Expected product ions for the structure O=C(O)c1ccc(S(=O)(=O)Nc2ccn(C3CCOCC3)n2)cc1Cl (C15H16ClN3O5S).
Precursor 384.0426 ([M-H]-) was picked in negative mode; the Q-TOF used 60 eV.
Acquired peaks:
m/z 75.025 intensité 19; m/z 94.996 intensité 22; m/z 111.001 intensité 4
m/z 138.986 intensité 100; m/z 141.002 intensité 5; m/z 155.049 intensité 6
m/z 178.991 intensité 4; m/z 192.000 intensité 5; m/z 218.003 intensité 18
m/z 220.019 intensité 53; m/z 247.043 intensité 7; m/z 304.077 intensité 32
CCS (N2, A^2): 176.9
